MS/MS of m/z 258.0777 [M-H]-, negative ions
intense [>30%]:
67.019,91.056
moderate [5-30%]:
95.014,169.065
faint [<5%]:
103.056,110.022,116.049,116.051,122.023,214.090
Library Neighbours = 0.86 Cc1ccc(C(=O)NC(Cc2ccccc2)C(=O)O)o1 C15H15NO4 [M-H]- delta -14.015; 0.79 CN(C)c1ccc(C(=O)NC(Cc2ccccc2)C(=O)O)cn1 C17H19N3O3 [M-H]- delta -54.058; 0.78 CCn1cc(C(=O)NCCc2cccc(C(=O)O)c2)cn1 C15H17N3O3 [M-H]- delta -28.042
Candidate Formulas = C7H13N7O2S (-0.6 ppm), C7H19ClN3O3P (-1.1 ppm), C14H13NO4 (+2.0 ppm), C12H10FN5O (-7.6 ppm); 21 CHNOPSFCl formulas within 10 ppm
Formula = C14H13NO4
Fragments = 95.014 C5H3O2-, 91.056 C7H7-, 67.019 C4H3O-
Rdbe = 9
Smiles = O=C(NC(Cc1ccccc1)C(=O)O)c1ccco1
Name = (2S)-2-[(furan-2-yl)formamido]-3-phenylpropanoic acid
Instrument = Bruker timsTOF Pro 2
Collision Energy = 40 eV
Ccs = 160.2
